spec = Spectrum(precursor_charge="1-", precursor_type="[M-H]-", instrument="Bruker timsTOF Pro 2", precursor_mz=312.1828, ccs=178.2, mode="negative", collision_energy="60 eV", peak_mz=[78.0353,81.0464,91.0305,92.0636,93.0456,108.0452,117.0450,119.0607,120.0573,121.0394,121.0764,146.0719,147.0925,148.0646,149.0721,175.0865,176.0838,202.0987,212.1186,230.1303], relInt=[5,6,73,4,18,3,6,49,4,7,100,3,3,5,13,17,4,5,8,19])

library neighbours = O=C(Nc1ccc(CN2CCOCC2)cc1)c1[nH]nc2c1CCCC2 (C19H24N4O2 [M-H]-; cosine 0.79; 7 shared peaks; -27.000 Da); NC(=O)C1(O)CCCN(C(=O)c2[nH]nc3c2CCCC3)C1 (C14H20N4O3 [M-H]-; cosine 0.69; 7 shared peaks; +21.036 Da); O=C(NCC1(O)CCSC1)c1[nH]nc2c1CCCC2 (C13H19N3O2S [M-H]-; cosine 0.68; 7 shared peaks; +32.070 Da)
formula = C17H23N5O
fragments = 230.1303 C13H16N3O-; 121.0764 C7H9N2-; 119.0607 C7H7N2-; 93.0456 C5H5N2-; 91.0305 C5H3N2-
smiles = Cn1nccc1C1CCCCN1C(=O)c1[nH]nc2c1CCCC2
